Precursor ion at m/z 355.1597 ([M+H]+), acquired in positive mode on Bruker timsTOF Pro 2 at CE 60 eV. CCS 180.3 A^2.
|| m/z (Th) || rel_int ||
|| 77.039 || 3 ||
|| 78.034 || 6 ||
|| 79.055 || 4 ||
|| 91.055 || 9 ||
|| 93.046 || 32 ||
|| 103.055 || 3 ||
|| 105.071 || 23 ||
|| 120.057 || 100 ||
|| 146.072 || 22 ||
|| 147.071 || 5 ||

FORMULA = C19H22N4OS
SMILES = c1ccn2c(C(CCSC)NC(=O)CCc3ccccc3)nnc2c1
NAME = N-[3-(methylsulfanyl)-1-{[1,2,4]triazolo[4,3-a]pyridin-3-yl}propyl]-3-phenylpropanamide
